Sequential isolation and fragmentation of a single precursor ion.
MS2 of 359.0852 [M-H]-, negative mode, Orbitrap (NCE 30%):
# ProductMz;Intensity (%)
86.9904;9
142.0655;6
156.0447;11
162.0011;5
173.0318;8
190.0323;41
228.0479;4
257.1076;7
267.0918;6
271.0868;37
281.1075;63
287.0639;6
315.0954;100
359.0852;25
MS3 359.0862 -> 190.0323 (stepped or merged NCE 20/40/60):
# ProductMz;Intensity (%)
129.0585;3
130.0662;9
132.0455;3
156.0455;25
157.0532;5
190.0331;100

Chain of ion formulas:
C21H15N2O2S- -(C11H7NO)-> C10H8NOS-
Which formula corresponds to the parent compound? C21H16N2O2S. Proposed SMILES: CC1SC2(C(=O)Nc3ccccc32)N(c2ccc3ccccc3c2)C1=O. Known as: 5'-methyl-3'-(2-naphthyl)-1,3-dihydrospiro(2H-indole-3,2'-[1,3]-thiazolidine)-2,4'-dione.
